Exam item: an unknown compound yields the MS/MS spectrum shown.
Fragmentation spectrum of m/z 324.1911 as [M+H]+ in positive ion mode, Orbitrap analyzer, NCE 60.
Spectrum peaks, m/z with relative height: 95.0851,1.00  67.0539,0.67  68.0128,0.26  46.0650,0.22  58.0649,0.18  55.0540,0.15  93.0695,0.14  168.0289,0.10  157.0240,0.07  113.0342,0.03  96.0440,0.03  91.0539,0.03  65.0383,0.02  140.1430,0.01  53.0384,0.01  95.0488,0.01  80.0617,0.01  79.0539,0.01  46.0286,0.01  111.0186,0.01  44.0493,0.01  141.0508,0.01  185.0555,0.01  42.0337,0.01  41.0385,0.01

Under [M+H]+, neutral M equals 324.1911 - 1.0073 = 323.1838 Da.
Even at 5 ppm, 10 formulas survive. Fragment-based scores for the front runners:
C10H26N7O3P +1.1 ppm, 93%
C14H27F2N3OS -1.4 ppm, 98%
C16H25N3O4 -2.1 ppm, 100%
C9H22FN9O3 +2.7 ppm, 93%
C9H25N9O2S -4.2 ppm, 96%
Tie-break: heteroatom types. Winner C16H25N3O4 (-2.1 ppm, RDBE 6); runner-up C14H27F2N3OS needs more element kinds.
Candidate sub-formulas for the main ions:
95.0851 C7H11+, loss of C9H15N3O4
68.0128 C3H2NO+, loss of C13H24N2O3
67.0539 C5H7+, loss of C11H19N3O4
58.0649 C3H8N+, loss of C13H18N2O4; dimethyliminium
46.0650 C2H8N+, loss of C14H18N2O4
The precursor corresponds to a C16H25N3O4 species with structure CCOC(=O)c1cc(C(=O)NCC2(CN(C)C)CCCC2)on1.
